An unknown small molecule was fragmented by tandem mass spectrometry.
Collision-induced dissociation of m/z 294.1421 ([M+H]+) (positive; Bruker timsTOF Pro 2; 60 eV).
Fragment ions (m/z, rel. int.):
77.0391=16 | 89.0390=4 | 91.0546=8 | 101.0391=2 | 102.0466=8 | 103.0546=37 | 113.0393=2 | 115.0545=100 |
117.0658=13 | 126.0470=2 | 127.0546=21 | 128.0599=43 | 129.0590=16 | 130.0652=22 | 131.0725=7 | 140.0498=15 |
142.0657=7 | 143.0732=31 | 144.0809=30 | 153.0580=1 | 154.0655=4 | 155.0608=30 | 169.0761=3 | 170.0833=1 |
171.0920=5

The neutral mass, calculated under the [M+H]+ assumption, is 294.1421 - 1.0073 = 293.1348 Da.
Accurate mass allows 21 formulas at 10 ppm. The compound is C15H17F2N3O (+2.9 ppm, 8 rings plus double bonds).
MS2 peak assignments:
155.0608 C10H7N2+, loss of C5H11F2NO
144.0809 C10H10N+, loss of C5H8F2N2O
143.0732 C10H9N+, loss of C5H9F2N2O
140.0498 C10H6N+, loss of C5H12F2N2O
130.0652 C9H8N+, loss of C6H10F2N2O
115.0545 C9H7+, loss of C6H11F2N3O
103.0546 C8H7+, loss of C7H11F2N3O
91.0546 C7H7+, loss of C8H11F2N3O; benzyl/tropylium
77.0391 C6H5+, loss of C9H13F2N3O; phenyl
Q: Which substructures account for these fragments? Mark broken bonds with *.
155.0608 *c1ccccc1-c1ccnn1C
91.0546 *Cc1ccccc1*
77.0391 *c1ccccc1*
Our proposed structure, Cn1nccc1-c1ccccc1CN1CC(O)(C(F)F)C1, matches the formula C15H17F2N3O.
